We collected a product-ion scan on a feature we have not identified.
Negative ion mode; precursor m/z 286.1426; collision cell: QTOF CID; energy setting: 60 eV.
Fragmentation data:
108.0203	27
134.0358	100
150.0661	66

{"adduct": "[M-H]-", "formula": "C13H17N7O", "name": "1-[1-(2-cyanoethyl)-1H-pyrazol-3-yl]-3-[3-(propan-2-yl)-1H-pyrazol-5-yl]urea", "smiles": "N(C(=O)Nc1ccn(CCC#N)n1)c1cc(C(C)C)n[nH]1"}
